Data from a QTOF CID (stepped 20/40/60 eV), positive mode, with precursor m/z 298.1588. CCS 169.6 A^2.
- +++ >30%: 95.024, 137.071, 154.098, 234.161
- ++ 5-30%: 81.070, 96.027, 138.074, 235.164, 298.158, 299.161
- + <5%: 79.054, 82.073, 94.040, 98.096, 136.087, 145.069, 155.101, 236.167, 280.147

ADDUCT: [M+H]+
NEUTRAL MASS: 297.1511
FORMULA: C14H23N3O2S
FRAGMENTS: 234.161 C13H20N3O+; 137.071 C7H9N2O+; 95.024 C4H3N2O+
RDBE: 5
SMILES: C1(NC(=O)c2ccn(C(C)C)n2)CCCC(S(C)=O)C1
NAME: N-(3-methanesulfinylcyclohexyl)-1-(propan-2-yl)-1H-pyrazole-3-carboxamide
